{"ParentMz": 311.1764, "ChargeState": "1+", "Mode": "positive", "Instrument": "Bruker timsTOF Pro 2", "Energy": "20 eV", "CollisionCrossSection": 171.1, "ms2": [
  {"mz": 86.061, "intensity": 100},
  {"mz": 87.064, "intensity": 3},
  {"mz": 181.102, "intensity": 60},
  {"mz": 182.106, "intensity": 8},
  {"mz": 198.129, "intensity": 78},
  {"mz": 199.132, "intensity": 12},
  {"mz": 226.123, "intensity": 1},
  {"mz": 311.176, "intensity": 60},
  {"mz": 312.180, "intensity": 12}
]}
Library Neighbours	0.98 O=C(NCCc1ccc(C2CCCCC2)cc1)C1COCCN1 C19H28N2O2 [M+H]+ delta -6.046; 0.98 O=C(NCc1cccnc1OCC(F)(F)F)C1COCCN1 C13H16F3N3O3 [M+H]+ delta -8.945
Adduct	[M+H]+
Neutral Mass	310.1681
Candidate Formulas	C18H27ClO2 (-2.7 ppm), C19H22N2O2 (+3.2 ppm), C14H22F4N2O (+7.4 ppm), C12H19FN8O (+8.2 ppm); 26 CHNOPSFCl formulas within 10 ppm
Formula	C19H22N2O2
Rdbe	10
Smiles	c1ccc(-c2ccc(CCNC(=O)C3COCCN3)cc2)cc1
